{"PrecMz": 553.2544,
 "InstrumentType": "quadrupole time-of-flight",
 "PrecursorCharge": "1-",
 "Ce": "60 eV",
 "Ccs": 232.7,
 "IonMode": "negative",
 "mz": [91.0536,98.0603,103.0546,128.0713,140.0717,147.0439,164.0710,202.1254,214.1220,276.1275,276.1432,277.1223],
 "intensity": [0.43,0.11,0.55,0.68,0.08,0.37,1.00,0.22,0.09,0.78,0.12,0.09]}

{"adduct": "[2M-H]-", "neutral_mass": "277.1314", "precursor_ion": "C30H37N2O8-", "formula": "C15H19NO4", "rdbe": "7", "smiles": "O=C(NC(Cc1ccccc1)C(=O)O)C1CCOCC1"}
